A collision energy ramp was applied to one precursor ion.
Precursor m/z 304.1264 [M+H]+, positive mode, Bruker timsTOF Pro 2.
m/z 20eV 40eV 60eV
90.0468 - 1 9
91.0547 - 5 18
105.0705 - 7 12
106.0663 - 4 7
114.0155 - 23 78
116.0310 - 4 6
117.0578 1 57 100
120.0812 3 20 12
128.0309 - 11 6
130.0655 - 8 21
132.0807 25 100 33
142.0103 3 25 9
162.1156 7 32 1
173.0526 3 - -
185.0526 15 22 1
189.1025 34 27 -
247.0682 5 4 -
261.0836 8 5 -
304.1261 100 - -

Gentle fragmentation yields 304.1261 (C16H16F2N3O+) as the main ion, while stronger fragmentation makes 117.0578 (C8H7N+) the main ion.
Formula: C16H15F2N3O
Smiles: CN1CCN(C(=O)c2ncc(F)cc2F)c2ccccc2C1
Name: 1-(3,5-difluoropyridine-2-carbonyl)-4-methyl-2,3,4,5-tetrahydro-1H-1,4-benzodiazepine
